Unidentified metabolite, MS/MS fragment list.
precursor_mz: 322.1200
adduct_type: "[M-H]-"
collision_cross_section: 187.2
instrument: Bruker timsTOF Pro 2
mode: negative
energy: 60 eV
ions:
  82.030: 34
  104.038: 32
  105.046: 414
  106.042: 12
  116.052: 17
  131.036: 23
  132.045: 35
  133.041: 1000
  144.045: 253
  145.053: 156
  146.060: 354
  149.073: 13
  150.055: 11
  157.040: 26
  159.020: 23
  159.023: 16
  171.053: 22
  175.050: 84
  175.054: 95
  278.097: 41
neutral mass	323.1270
precursor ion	C18H16N3O3-
fragments	146.060 C9H8NO-; 133.041 C7H5N2O-; 105.046 C6H5N2-
formula	C18H17N3O3
rdbe	12
groups	amide; lactam; benzene ring
smiles	c12ccc(C(=O)Nc3ccc(NC(C)=O)cc3)cc1CCC(=O)N2
name	N-(4-acetamidophenyl)-2-oxo-1,2,3,4-tetrahydroquinoline-6-carboxamide
